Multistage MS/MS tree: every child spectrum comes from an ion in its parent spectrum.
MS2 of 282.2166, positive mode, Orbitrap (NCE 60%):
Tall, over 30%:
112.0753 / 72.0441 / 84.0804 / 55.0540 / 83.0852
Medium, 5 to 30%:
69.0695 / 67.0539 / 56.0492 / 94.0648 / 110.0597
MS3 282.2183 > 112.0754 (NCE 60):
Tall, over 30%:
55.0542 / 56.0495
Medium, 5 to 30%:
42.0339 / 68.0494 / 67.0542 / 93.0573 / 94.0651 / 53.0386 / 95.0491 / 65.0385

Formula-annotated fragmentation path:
C15H28N3O2+ -(C9H18N2O)-> C6H10NO+
ADDUCT	[M+H]+
FORMULA	C15H27N3O2
NAME	N4-cyclohexyl-N1,N1-dimethylpiperidine-1,4-dicarboxamide
SMILES	CN(C)C(=O)N1CCC(C(=O)NC2CCCCC2)CC1
